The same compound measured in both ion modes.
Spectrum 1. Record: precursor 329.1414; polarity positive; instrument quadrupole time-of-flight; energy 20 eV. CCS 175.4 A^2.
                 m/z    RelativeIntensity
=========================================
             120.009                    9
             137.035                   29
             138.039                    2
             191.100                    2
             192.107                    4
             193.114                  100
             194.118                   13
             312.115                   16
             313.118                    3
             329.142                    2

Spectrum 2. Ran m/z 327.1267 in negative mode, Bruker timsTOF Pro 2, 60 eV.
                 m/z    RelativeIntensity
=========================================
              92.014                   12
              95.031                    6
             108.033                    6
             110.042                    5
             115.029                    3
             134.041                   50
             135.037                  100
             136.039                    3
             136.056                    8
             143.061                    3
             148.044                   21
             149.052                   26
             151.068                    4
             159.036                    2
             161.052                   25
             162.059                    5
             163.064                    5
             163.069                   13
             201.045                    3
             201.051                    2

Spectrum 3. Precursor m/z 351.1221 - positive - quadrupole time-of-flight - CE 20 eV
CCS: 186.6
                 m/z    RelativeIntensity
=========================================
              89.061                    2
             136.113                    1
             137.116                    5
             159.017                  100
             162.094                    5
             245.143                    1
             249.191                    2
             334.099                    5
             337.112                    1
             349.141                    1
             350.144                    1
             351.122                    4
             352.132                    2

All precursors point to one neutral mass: 328.1341 from 329.1414 as [M+H]+; 328.1340 from 327.1267 as [M-H]-; 328.1329 from 351.1221 as [M+Na]+.
Proposed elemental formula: C17H17FN4O2
What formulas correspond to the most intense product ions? from the [M+Na]+ precursor, 159.017 C6H4N2NaO2+
Proposed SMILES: NC(=O)c1ccc(C(=O)N2CCN(C3CC3)c3ccc(F)cc32)[nH]1
Compound: 5-(4-cyclopropyl-7-fluoro-1,2,3,4-tetrahydroquinoxaline-1-carbonyl)-1H-pyrrole-2-carboxamide
